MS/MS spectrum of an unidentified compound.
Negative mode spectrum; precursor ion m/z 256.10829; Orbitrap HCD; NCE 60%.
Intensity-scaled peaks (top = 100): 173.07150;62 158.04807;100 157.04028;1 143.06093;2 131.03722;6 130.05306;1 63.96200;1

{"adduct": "[M-H]-", "formula": "C14H15N3O2", "smiles": "c1cc(NC(=O)NC2CC2)cc2c1ccc(=O)n2C"}
